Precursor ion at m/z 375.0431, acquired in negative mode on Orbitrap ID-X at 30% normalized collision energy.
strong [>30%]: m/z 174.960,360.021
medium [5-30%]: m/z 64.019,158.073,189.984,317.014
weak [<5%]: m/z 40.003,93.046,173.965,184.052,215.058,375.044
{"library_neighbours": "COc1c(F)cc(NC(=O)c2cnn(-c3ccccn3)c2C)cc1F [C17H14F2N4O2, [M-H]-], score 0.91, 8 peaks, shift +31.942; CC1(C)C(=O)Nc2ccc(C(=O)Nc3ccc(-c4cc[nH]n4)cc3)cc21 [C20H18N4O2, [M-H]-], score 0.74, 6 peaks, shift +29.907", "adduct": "[M-H]-", "candidate_formulas": "C11H11F3N8S2 (+1.0 ppm), C17H14Cl2N4O2 (+2.6 ppm), C18H11F3N2O2S (+2.8 ppm), C16H14ClN4O3P (+3.1 ppm), C15H15ClF6S (+4.4 ppm); 95 CHNOPSFCl formulas within 5 ppm", "formula": "C17H14Cl2N4O2", "precursor_ion": "C17H13Cl2N4O2-", "fragments": "360.021 C16H10Cl2N4O2-, 189.984 C7H6Cl2NO-, 174.960 C6H3Cl2NO-, 158.073 C9H8N3-, 93.046 C5H5N2-, 64.019 C4H2N-", "smiles": "COc1c(Cl)cc(NC(=O)c2cnn(-c3ccccn3)c2C)cc1Cl"}
